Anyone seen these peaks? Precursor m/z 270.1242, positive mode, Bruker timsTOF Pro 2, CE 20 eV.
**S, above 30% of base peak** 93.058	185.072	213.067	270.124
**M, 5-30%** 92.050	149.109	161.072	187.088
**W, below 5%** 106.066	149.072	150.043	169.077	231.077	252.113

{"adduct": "[M+H]+", "neutral_mass": "269.1164", "fragments": "213.067 C12H9N2O2+, 185.072 C11H9N2O+, 93.058 C6H7N+", "formula": "C15H15N3O2", "rdbe": "10", "groups": "amide; pyridine", "smiles": "O=C(NC1CC1)c1ncccc1OCc1ccncc1", "name": "N-cyclopropyl-3-[(pyridin-4-yl)methoxy]pyridine-2-carboxamide"}
